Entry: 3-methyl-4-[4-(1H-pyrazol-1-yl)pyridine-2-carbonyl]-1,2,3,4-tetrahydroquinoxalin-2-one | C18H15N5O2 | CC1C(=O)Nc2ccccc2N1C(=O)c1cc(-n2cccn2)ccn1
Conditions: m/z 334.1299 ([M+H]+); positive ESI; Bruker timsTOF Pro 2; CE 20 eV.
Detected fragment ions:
334.1304:100[C18H16N5O2+] 306.1358:23[C17H16N5O+] 290.1408:2[C17H16N5+] 288.1249:15[C17H14N5+] 262.1099:3[C15H12N5+] 190.0622:6[C9H8N3O2+] 188.0824:2 172.0510:60[C9H6N3O+] 162.0682:7[C8H8N3O+] 144.0561:60[C8H6N3+]
Ion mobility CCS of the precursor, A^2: 176.9
